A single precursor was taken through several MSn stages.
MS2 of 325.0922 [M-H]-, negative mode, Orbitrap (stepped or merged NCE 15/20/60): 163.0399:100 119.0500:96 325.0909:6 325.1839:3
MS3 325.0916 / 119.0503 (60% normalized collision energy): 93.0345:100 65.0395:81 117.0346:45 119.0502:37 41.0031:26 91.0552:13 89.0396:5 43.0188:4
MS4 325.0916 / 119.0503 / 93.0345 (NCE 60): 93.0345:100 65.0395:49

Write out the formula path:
C15H17O8-, minus C7H10O7 gives C8H7O-, minus C2H2 gives C6H5O-
Q: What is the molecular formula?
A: C15H18O8
Q: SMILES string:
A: O=C(C=Cc1ccccc1O)OC1OC(CO)C(O)C(O)C1O
